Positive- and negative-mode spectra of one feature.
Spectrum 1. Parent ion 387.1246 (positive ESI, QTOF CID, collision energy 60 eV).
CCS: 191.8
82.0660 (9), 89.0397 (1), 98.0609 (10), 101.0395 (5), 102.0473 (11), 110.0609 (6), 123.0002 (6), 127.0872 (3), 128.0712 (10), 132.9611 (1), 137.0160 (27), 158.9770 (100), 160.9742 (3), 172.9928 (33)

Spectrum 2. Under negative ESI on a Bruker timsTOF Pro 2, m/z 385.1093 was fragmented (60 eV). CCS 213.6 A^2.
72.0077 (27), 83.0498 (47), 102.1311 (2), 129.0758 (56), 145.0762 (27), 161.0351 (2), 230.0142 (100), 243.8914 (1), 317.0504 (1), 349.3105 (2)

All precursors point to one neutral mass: 386.1173 from 387.1246 as [M+H]+; 386.1166 from 385.1093 as [M-H]-.
1. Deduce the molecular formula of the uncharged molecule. C18H24Cl2N2O3
2. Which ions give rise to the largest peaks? from the [M-H]- precursor, 230.0142 C10H10Cl2NO-; 83.0498 C5H7O-; 72.0077 C2H2NO2-
3. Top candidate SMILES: CCC(CC)(NC(=O)C1CCC(C(=O)O)NC1)c1ccc(Cl)c(Cl)c1
